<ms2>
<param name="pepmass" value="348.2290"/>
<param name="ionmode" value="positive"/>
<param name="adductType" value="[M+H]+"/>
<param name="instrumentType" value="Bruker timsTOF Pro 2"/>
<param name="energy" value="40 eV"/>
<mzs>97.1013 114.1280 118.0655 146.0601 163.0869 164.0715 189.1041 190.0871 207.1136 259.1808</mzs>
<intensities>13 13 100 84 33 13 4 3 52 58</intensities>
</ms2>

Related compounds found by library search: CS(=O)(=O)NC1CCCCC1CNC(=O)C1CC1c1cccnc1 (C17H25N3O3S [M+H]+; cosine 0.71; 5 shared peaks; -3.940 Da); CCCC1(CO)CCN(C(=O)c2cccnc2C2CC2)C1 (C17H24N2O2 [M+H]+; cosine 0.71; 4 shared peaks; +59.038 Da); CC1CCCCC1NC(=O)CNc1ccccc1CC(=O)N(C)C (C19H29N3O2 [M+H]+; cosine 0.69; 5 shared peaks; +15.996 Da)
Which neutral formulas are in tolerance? C19H29N3O3 (+2.4 ppm), C13H30N7O2P (+5.4 ppm), C19H29F4N (-5.4 ppm); 19 CHNOPSFCl formulas within 10 ppm
State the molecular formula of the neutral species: C19H29N3O3
What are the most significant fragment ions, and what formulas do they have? 259.1808 C16H23N2O+, 146.0601 C9H8NO+, 118.0655 C8H8N+
In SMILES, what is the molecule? CC1CCC(NC(=O)CNc2ccc(CC(=O)NCCO)cc2)CC1
